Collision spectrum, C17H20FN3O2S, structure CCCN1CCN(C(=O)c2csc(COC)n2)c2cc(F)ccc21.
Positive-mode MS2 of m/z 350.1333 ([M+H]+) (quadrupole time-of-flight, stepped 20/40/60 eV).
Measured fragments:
156.0120  100 = C6H6NO2S+
158.0087  5
165.0830  55 = C9H10FN2+
192.1063  5
193.1141  8 = C11H14FN2+
194.1218  27
318.1075  13 = C16H17FN3OS+
350.1337  37 = C17H21FN3O2S+
Ion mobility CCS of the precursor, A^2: 181.1
